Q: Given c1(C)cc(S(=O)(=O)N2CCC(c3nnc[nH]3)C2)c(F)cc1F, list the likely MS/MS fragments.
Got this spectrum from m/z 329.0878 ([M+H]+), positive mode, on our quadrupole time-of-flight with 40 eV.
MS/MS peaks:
HIGH, >30%: 96.056 / 110.059 / 127.036 [C7H5F2+] / 137.083 / 143.031 / 190.998
MID, 5-30%: 70.041 [C2H4N3+] / 201.045
